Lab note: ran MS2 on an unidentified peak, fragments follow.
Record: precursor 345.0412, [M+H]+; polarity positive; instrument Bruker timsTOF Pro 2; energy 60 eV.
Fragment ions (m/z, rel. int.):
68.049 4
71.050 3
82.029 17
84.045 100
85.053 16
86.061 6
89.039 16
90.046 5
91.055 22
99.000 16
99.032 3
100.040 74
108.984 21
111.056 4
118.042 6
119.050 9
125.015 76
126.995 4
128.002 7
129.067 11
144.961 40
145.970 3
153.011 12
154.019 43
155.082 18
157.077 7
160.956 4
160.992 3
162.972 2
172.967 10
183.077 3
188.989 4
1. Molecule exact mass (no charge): 344.0331
2. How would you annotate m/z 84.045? C4H6NO+
3. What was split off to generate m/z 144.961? C8H12N2O4
4. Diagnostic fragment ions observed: 125.015 = chlorobenzyl
5. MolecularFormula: C14H14Cl2N2O4
6. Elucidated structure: CC(Oc1ccc(Cl)cc1Cl)C(=O)N1CC2(CNC(=O)O2)C1
